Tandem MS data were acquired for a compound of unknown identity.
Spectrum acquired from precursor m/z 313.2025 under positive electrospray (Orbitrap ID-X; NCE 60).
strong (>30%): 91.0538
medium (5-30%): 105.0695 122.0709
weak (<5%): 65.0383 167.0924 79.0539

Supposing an [M+H]+ ion, M works out to 313.2025 - 1.0073 = 312.1952 Da.
Against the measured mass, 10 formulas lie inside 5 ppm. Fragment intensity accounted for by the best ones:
C18H24N4O +0.7 ppm, 100%
C18H32S2 +2.2 ppm, 95%
C15H25FN4O2 -3.0 ppm, 100%
C17H28O5 +5.0 ppm, 94%
Coverage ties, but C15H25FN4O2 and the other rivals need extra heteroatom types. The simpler C18H24N4O is right (+0.7 ppm; RDBE 9).
Top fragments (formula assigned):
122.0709 C6H8N3+, loss of C12H17NO
105.0695 C8H9+, loss of C10H16N4O
91.0538 C7H7+, loss of C11H18N4O; benzyl/tropylium
Fragment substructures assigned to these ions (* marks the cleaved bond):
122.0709 *C1CCn2ncnc2C1
105.0695 *CC(*)c1ccccc1
91.0538 *C(*)c1ccccc1
The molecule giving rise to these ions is CC(C)CC(NC(=O)C1CCn2ncnc2C1)c1ccccc1 (C18H24N4O).
